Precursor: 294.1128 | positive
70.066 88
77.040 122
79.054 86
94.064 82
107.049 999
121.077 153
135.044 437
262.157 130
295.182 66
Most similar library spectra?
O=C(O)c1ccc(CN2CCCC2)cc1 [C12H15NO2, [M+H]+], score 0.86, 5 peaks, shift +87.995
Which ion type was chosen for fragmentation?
[M+H-NH3]+
What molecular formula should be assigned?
C18H18N2O3
How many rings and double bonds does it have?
11
Enter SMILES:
NC(=O)C1c2ccccc2CCN1C(=O)c1ccoc1C1CC1
Instrument:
Bruker timsTOF Pro 2
Which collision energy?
40 eV
Collision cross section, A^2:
171.5
